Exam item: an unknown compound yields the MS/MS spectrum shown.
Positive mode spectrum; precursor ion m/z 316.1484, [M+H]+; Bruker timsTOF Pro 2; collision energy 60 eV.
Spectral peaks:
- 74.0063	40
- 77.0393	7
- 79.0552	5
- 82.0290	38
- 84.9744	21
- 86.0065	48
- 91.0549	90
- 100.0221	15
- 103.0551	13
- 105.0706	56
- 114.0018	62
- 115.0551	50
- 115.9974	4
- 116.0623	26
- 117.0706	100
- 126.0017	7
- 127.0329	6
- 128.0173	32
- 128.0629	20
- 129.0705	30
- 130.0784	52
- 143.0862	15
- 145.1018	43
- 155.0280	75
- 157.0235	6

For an [M+H]+ ion, the uncharged species has mass 316.1484 - 1.0073 = 315.1411 Da.
Candidates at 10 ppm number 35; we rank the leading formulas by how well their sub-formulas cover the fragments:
C14H22FN3O2S -1.8 ppm, 100%
C17H21N3OS +1.9 ppm, 99%
C15H26NO2PS -3.4 ppm, 90%
C14H25N3OS2 -8.8 ppm, 85%
Candidate C17H21N3OS preferred (+1.9 ppm, RDBE 9); candidates such as C14H22FN3O2S achieve the same coverage only with more heteroatom kinds.
Candidate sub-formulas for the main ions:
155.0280 C6H7N2OS+, loss of C11H15N
145.1018 C11H13+, loss of C6H9N3OS
130.0784 C10H10+, loss of C7H12N3OS
128.0173 C5H6NOS+, loss of C12H16N2
117.0706 C9H9+, loss of C8H13N3OS
115.0551 C9H7+, loss of C8H15N3OS
105.0706 C8H9+, loss of C9H13N3OS
91.0549 C7H7+, loss of C10H15N3OS; benzyl/tropylium
82.0290 C4H4NO+, loss of C13H18N2S
Everything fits C(NC(=O)c1c(C)nsc1NC)C1CCCc2ccccc21, a C17H21N3OS molecule.
